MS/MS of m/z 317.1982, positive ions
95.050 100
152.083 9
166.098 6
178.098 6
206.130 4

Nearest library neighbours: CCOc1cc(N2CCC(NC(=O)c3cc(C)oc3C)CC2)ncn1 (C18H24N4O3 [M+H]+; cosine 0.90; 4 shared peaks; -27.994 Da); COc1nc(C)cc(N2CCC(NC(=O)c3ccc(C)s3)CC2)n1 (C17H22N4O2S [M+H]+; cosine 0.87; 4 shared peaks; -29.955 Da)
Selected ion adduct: [M+H]+
Calculate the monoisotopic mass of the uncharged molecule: 316.1899
Deduce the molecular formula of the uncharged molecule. C17H24N4O2
Annotate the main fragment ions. 206.130 C11H16N3O+, 178.098 C9H12N3O+, 166.098 C8H12N3O+, 152.083 C7H10N3O+, 95.050 C6H7O+
Translate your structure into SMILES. CCn1ccnc(N2CCC(NCc3occc3C)CC2)c1=O
Instrument: Bruker timsTOF Pro 2
Collision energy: 40 eV
CCS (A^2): 175.2
